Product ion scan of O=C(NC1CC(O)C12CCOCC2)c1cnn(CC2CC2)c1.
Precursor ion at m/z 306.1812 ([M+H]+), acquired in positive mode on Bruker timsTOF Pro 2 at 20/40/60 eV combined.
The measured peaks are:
149.072 999
95.024 450
306.181 235
140.108 52
288.171 46
